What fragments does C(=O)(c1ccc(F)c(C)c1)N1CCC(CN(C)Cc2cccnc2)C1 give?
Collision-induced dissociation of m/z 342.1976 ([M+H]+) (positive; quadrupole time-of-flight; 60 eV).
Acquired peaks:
109.0454 = 100, 137.0410 = 57, 92.0500 = 19, 83.0304 = 17, 94.0656 = 11
89.0395 = 2
Collision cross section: 179.9
